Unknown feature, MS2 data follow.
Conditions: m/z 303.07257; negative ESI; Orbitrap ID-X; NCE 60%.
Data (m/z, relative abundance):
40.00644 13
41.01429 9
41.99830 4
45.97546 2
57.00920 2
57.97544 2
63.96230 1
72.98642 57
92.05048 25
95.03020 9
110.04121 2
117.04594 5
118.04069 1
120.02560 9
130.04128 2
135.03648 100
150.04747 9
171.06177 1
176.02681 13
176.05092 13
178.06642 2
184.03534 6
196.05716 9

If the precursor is [M-H]-, then M = 303.07257 + 1.0073 = 304.0798 Da.
Taking C14H13FN4OS from the 26 candidates at 5 ppm (+1.4 ppm error, RDBE 10).
Which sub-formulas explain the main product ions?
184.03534 C7H7FN3S-, loss of C7H5NO
117.04594 C7H5N2-, loss of C7H7FN2OS
95.03020 C6H4F-, loss of C8H8N4OS
92.05048 C6H6N-, loss of C8H6FN3OS
72.98642 CHN2S-, loss of C13H11FN2O
41.01429 CHN2-, loss of C13H11FN2OS
40.00644 CN2-, loss of C13H12FN2OS
Give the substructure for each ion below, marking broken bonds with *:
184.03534 *NNC(=S)Nc1ccc(F)cc1
95.03020 *c1ccc(F)cc1
92.05048 *Nc1ccccc1
Our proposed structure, O=C(NNC(=S)Nc1ccc(F)cc1)Nc1ccccc1, matches the formula C14H13FN4OS.
